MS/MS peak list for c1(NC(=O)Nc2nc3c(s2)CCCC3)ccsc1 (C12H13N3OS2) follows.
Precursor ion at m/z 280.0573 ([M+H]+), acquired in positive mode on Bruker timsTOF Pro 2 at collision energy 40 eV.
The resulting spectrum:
79.0542=42 / 100.0216=248 "C4H6NS+" / 127.0330=40 "C5H7N2S+" / 138.9966=49 "C5H3N2OS+" / 153.0118=85 "C6H5N2OS+" / 155.0642=191 "C7H11N2S+" / 181.0435=1000 "C8H9N2OS+" / 183.0406=65
Collision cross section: 162.3
